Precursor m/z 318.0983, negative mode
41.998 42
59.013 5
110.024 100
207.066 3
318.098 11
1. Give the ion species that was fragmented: [M-H]-
2. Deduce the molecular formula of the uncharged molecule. C16H17NO6
3. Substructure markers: 59.013 = acetate or sugar cross-ring ion, 41.998 = cyanate
4. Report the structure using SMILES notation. COc1ccc(C(CC(=O)O)NC(=O)c2ccco2)cc1OC
5. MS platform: Orbitrap ID-X
6. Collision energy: 30% (normalized)
